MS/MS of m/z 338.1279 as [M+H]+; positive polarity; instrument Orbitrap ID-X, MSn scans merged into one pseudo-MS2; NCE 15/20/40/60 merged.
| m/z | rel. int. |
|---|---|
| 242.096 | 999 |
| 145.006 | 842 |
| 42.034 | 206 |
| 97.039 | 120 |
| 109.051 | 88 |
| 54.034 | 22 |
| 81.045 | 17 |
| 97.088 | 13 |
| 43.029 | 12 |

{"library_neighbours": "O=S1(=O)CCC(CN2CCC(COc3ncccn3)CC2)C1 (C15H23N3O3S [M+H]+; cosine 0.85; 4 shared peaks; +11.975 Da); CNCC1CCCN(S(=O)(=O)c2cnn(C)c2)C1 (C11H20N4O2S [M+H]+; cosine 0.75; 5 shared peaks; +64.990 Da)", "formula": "C14H19N5O3S", "fragments": "242.096 C10H16N3O2S+, 145.006 C4H5N2O2S+, 97.039 C4H5N2O+, 42.034 C2H4N+", "rdbe": "8", "groups": "sulfonamide, piperidine, pyrazole, pyrimidine", "smiles": "Cn1cc(S(=O)(=O)N2CCC(COc3ncccn3)CC2)cn1"}
